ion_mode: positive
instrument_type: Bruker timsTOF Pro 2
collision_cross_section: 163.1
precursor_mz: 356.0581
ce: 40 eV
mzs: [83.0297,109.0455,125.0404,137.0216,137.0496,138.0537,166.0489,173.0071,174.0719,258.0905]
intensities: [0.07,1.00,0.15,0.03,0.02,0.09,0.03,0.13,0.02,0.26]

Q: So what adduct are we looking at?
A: [M+H]+
Q: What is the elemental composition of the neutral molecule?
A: C13H13F4NO4S
Q: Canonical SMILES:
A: Cc1cccc(S(=O)(=O)N2CC(C(=O)O)C(C(F)(F)F)C2)c1F
Q: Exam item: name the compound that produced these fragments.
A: (3S,4S)-1-(2-fluoro-3-methylbenzenesulfonyl)-4-(trifluoromethyl)pyrrolidine-3-carboxylic acid
